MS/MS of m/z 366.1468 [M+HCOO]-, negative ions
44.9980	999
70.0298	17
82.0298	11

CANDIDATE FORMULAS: C16H20FN3O3 (-0.8 ppm), C12H24F4NO2P (+1.6 ppm), C19H19N3O2 (+2.7 ppm), C9H17F2N9O2 (+4.0 ppm); 19 CHNOPSFCl formulas within 5 ppm
FORMULA: C16H20FN3O3
SMILES: COc1cc(F)cc(CNC(=O)N2CCN(C3CC3)C(=O)C2)c1
INSTRUMENT: Orbitrap ID-X
COLLISION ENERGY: 60% (normalized)
